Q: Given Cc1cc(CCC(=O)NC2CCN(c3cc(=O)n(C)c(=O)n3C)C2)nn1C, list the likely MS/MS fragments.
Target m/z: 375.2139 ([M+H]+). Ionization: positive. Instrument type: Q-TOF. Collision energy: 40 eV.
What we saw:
strong (>30%): 109.077 [C6H9N2+] 123.093 [C7H11N2+] 151.087 [C8H11N2O+]
medium (5-30%): 150.103 [C8H12N3+] 208.109 [C10H14N3O2+]
weak (<5%): 156.077 [C6H10N3O2+] 168.077 [C7H10N3O2+] 226.119 237.172 [C12H21N4O+]
